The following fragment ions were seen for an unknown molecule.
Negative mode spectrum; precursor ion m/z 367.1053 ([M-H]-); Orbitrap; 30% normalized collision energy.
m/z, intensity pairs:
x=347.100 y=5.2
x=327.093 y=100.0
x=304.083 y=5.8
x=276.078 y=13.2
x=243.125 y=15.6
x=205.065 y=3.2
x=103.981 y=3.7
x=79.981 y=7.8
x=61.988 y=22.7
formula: C13H19F3N4O3S
smiles: Cc1nn(CC(F)(F)F)cc1C(=O)N1CCCC(CS(N)(=O)=O)C1
